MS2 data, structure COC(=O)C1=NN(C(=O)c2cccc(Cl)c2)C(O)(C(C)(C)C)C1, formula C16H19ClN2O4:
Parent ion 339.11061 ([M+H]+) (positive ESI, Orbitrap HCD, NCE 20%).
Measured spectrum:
  57.06954;100.0 C4H9+
  138.99411;41.3 C7H4ClO+
  255.05313;23.4 C11H12ClN2O3+
  279.08981;4.2 C14H16ClN2O2+
  307.08472;3.6 C15H16ClN2O3+
  339.11121;2.1 C16H20ClN2O4+
